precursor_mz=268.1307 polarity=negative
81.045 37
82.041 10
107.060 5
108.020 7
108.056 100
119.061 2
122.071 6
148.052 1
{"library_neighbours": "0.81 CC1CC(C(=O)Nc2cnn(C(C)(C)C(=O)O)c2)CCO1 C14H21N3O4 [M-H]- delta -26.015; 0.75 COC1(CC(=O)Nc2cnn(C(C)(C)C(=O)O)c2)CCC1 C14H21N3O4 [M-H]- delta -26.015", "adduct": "[M-H]-", "formula": "C12H19N3O4", "precursor_ion": "C12H18N3O4-", "fragments": "122.071 C6H8N3-; 108.056 C5H6N3-; 108.020 C4H2N3O-; 107.060 C6H7N2-; 82.041 C3H4N3-", "smiles": "CC(C)OCC(=O)Nc1cnn(C(C)(C)C(=O)O)c1", "instrument": "Bruker timsTOF Pro 2", "collision_energy": "60 eV", "ccs": "179.3"}
